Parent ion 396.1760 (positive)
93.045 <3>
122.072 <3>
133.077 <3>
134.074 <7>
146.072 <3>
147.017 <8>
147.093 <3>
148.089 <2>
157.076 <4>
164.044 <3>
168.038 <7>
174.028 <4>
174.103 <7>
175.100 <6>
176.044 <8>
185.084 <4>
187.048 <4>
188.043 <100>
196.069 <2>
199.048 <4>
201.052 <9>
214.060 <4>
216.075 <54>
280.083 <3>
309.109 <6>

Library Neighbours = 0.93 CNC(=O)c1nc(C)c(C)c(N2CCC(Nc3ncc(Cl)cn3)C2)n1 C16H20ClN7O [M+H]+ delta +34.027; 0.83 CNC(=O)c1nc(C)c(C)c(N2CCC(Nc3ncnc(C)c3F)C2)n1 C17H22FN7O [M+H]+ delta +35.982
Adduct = [M+H]+
Candidate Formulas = C17H20F3N7O (+1.5 ppm), C15H25N9S2 (+3.3 ppm), C20H19F2N7 (+4.4 ppm); 98 CHNOPSFCl formulas within 10 ppm
Formula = C17H20F3N7O
Rdbe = 10
Smiles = CNC(=O)c1nc(C)c(C)c(N2CCC(Nc3nccc(C(F)(F)F)n3)C2)n1
Name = N,4,5-trimethyl-6-[(3R)-3-{[4-(trifluoromethyl)pyrimidin-2-yl]amino}pyrrolidin-1-yl]pyrimidine-2-carboxamide
Instrument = Bruker timsTOF Pro 2
Collision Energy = 60 eV
Ccs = 187.9
